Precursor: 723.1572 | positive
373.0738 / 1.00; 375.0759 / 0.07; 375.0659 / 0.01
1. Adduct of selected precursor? [2M+Na]+
2. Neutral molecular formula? C18H14N4O2S
3. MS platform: Bruker timsTOF Pro 2
4. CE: 20 eV
5. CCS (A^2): 257.2
